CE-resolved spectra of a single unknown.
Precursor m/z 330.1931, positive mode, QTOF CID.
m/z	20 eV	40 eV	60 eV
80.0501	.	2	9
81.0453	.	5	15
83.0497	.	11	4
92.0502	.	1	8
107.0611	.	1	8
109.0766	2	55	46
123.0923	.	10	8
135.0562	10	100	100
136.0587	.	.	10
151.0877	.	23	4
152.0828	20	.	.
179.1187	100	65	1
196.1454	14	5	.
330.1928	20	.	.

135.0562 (C7H7N2O+) becomes the base peak at high energy, while 179.1187 (C10H15N2O+) holds that role at low energy.
What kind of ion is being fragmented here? [M+H]+
Label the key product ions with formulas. 196.1454 C10H18N3O+, 179.1187 C10H15N2O+, 152.0828 C7H10N3O+, 151.0877 C8H11N2O+, 135.0562 C7H7N2O+, 123.0923 C7H11N2+, 109.0766 C6H9N2+, 83.0497 C5H7O+
Based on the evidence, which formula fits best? C17H23N5O2
Best-matching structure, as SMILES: CCn1cc(C2OCCCC2NC(=O)Nc2ccc(C)nc2)cn1
